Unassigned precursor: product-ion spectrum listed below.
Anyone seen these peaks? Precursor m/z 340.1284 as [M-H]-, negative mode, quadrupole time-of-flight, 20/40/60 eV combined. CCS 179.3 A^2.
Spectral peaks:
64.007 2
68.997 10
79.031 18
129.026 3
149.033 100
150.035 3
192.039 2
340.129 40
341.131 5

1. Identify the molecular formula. C16H18F3N3O2
2. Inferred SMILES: CCOc1ccccc1C(C)NC(=O)c1cc(C(F)(F)F)nn1C
